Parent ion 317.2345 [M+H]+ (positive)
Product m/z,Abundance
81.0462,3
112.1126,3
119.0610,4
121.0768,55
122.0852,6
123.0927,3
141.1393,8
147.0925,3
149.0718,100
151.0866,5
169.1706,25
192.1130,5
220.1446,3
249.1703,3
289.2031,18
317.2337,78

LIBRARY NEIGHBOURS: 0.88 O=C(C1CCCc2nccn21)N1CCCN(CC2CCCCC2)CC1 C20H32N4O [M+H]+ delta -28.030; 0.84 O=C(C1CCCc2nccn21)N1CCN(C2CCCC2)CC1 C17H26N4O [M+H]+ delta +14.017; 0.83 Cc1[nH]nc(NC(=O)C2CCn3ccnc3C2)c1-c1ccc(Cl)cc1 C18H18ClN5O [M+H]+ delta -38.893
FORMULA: C18H28N4O
PRECURSOR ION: C18H29N4O+
FRAGMENTS: 289.2031 C16H25N4O+; 192.1130 C10H14N3O+; 169.1706 C10H21N2+; 151.0866 C8H11N2O+; 149.0718 C8H9N2O+; 141.1393 C8H17N2+; 122.0852 C7H10N2+; 121.0768 C7H9N2+
SMILES: O=C(C1CCCc2nccn21)N1CCCN(CC2CCC2)CC1
INSTRUMENT: Bruker timsTOF Pro 2
COLLISION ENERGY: 40 eV
CCS: 278.8
